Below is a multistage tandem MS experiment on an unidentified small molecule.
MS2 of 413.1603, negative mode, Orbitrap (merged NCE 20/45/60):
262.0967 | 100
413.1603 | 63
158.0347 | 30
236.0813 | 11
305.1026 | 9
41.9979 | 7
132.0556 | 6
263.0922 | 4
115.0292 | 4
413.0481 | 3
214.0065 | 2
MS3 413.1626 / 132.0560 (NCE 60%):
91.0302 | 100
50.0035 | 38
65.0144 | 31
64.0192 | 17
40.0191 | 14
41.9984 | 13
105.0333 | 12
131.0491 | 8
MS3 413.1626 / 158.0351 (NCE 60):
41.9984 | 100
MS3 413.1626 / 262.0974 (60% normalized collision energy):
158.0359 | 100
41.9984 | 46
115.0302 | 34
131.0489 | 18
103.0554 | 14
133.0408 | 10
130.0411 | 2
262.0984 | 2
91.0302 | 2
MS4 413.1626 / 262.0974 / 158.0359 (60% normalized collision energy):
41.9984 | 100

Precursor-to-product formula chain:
C24H21N4O3-, minus C17H15NO3 gives C7H6N3-
C24H21N4O3-, minus C16H17NO2 gives C8H4N3O-
C24H21N4O3-, minus C8H9NO2 gives C16H12N3O-, minus C8H8 gives C8H4N3O-
{"adduct": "[M-H]-", "formula": "C24H22N4O3", "smiles": "CC(NC(=O)OCc1ccccc1)c1ccc(C(=O)Nc2ccnc3[nH]ccc23)cc1"}
